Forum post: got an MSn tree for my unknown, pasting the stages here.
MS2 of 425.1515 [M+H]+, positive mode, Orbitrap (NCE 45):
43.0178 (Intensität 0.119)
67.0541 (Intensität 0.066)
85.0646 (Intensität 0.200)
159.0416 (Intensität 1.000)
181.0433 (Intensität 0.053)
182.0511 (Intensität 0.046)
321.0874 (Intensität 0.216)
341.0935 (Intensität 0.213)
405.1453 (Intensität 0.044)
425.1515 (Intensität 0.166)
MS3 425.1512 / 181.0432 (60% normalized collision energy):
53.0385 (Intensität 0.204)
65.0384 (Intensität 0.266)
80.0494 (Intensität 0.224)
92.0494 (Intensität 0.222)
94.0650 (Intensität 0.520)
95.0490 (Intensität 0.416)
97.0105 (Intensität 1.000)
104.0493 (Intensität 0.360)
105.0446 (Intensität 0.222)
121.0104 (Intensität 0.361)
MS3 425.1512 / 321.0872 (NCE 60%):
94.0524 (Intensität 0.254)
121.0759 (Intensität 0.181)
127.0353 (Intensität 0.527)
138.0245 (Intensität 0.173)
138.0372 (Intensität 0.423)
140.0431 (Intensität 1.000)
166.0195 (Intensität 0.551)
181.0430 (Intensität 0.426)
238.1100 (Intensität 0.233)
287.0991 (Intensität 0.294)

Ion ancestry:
C21H24F3N2O2S+, minus C13H15F3O gives C8H9N2OS+
C21H24F3N2O2S+, minus C5H9FO gives C16H15F2N2OS+
Identify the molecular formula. C21H23F3N2O2S
Annotated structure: O=c1nc(SCc2ccc(C(F)(F)F)cc2)c2c(n1CC1CCCO1)CCCC2
